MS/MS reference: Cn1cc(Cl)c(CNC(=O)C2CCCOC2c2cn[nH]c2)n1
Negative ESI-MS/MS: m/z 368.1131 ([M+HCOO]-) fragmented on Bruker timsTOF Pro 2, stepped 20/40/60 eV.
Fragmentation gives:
151.0877:100[C8H11N2O-] 322.1069:59[C14H17ClN5O2-] 106.0538:16[C6H6N2-] 105.0450:3[C6H5N2-] 121.0774:2[C7H9N2-]
CCS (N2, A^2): 179.4
